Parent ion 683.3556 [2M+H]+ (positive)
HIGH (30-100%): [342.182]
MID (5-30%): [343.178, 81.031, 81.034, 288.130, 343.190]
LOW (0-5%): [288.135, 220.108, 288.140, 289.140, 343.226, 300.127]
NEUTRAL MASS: 341.1739
FORMULA: C19H23N3O3
PRECURSOR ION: C38H47N6O6+
FRAGMENTS: 342.182 C19H24N3O3+, 288.135 C15H18N3O3+, 220.108 C11H14N3O2+, 81.034 C5H5O+
SMILES: O=C(c1ccnc(OC2CCC2)c1)N1CCN(Cc2ccco2)CC1
INSTRUMENT: Bruker timsTOF Pro 2
COLLISION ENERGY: 20/40/60 eV combined
CCS: 277.7
